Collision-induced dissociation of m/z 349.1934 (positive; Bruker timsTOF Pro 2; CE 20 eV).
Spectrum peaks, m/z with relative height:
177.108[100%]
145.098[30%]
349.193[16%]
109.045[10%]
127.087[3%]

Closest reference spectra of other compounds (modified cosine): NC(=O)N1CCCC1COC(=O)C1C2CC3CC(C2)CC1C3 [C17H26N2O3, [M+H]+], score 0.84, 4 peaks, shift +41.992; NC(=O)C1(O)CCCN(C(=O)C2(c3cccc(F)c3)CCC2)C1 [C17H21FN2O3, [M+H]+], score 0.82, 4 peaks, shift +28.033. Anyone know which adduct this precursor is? [M+H]+. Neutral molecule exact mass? 348.1849. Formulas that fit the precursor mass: C11H24N8O5 (-2.4 ppm), C19H25FN2O3 (+3.5 ppm), C17H22F2N6 (-3.7 ppm), C14H28N4O4S (+8.6 ppm), C17H25ClN6 (+9.2 ppm); 40 CHNOPSFCl formulas within 10 ppm. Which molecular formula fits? C19H25FN2O3. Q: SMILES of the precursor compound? NC(=O)C1(O)CCN(C(=O)C2(c3ccc(F)cc3)CCCCC2)CC1. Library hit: 1-[1-(4-fluorophenyl)cyclohexanecarbonyl]-4-hydroxypiperidine-4-carboxamide.
